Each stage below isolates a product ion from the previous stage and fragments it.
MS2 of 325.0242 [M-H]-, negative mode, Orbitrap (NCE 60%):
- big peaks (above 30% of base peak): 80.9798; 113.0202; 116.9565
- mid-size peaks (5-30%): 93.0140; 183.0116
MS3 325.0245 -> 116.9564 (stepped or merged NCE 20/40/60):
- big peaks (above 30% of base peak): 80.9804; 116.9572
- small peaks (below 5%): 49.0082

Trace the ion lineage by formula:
C14H14ClN2OS2- -(C10H12N2OS)-> C4H2ClS-
FORMULA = C14H15ClN2OS2
SMILES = c1(Cl)ccc(C(=O)NC2CCN(Cc3ccsc3)C2)s1
